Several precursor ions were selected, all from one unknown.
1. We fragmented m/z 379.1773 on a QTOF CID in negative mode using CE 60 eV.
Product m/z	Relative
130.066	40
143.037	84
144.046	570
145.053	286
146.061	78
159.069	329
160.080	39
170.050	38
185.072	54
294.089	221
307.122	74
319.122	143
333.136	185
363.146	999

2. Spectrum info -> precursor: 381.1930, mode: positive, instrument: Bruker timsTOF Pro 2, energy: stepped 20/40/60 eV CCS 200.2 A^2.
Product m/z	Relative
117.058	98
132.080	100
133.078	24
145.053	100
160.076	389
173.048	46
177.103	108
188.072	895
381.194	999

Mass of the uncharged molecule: 380.1846 from 379.1773 as [M-H]-; 380.1857 from 381.1930 as [M+H]+.
Which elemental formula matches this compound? C21H24N4O3. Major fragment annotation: from the [M-H]- precursor, 363.146 C20H19N4O3-, 333.136 C19H17N4O2-, 319.122 C18H15N4O2-, 294.089 C16H12N3O3-, 144.046 C9H6NO-. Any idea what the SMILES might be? CC1(C)C(=O)Nc2cc(C(=O)NCc3cccc(N4CCOCC4)n3)ccc21.
